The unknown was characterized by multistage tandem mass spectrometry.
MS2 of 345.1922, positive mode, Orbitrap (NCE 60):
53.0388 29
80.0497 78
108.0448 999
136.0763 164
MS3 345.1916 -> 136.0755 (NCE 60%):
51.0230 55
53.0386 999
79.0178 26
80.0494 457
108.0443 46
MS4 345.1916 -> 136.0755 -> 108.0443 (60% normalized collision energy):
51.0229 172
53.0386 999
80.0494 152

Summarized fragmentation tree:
C18H25N4O3+ -(C10H15N3O2)-> C8H10NO+ -(C2H4)-> C6H6NO+
1. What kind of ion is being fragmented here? [M+H]+
2. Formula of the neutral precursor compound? C18H24N4O3
3. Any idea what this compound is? 3-{1-[(6-ETHOXYPYRIDIN-3-YL)METHYL]PYRROLIDIN-3-YL}-1-[(FURAN-2-YL)METHYL]UREA
4. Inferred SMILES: CCOc1ccc(CN2CCC(NC(=O)NCc3ccco3)C2)cn1
